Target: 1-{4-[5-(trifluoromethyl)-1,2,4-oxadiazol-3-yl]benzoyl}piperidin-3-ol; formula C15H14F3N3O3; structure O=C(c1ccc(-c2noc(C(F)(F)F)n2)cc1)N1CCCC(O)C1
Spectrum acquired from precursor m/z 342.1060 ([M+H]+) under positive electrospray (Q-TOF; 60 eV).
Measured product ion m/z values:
144.033 ... 999 | 116.038 ... 952 | 90.034 ... 617 | 68.995 ... 393 = CF3+ | 241.024 ... 341 = C10H4F3N2O2+ | 75.023 ... 297 = C6H3+ | 135.036 ... 192 | 165.027 ... 182 | 163.031 ... 168 | 127.030 ... 126 = C8H3N2+ | 158.022 ... 117 | 213.028 ... 116 = C9H4F3N2O+ | 193.021 ... 112 = C9H3F2N2O+ | 118.029 ... 89 | 146.024 ... 81 | 120.025 ... 79 | 74.015 ... 74 | 108.025 ... 57 | 140.031 ... 56 | 185.034 ... 53 = C10H5N2O2+
